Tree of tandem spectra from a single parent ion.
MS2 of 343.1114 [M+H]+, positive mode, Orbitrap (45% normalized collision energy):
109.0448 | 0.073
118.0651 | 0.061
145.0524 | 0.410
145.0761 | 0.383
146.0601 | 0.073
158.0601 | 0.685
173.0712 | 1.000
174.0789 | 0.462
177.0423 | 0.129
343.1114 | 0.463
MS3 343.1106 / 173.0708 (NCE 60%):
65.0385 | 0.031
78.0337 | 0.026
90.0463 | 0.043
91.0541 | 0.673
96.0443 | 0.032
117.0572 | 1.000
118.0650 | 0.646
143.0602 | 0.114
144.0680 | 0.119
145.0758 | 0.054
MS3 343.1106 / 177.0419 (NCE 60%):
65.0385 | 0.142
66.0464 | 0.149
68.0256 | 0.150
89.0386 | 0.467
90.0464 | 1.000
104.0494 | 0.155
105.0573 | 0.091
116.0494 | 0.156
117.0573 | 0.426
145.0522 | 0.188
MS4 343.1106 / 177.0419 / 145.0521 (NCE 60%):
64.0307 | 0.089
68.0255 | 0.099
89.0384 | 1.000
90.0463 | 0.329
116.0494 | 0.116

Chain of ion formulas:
C18H19N2O3S+, minus C8H10O2S gives C10H9N2O+
FORMULA	C18H18N2O3S
SMILES	Cc1ccc(C)c(S(=O)(=O)NCc2ccc(-c3ccco3)nc2)c1
